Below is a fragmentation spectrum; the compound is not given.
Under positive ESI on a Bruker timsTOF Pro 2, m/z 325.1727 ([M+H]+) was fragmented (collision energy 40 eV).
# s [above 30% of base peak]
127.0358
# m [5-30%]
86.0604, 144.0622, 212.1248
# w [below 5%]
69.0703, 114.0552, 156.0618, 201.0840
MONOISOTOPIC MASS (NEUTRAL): 324.1649
Identify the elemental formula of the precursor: C17H23F2N2O2+
Label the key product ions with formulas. 212.1248 C12H16F2N+, 144.0622 C7H8F2N+, 127.0358 C7H5F2+, 86.0604 C4H8NO+
Peak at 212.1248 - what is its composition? C12H16F2N+
What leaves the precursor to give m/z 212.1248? C5H7NO2
Elemental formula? C17H22F2N2O2
Index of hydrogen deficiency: 7
Notes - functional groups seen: amide, benzene ring, aryl fluoride
What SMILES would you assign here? CCC(=O)NCC(=O)N(Cc1cc(F)ccc1F)C1CCCC1
